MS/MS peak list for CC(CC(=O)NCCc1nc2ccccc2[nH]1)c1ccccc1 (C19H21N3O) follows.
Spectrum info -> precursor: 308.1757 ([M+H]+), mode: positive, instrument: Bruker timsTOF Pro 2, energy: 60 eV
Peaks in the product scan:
strong (>30%): 92.050 105.070 133.077 145.076
medium (5-30%): 77.039 79.054 103.055 119.061
weak (<5%): 91.055
Collision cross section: 170.2
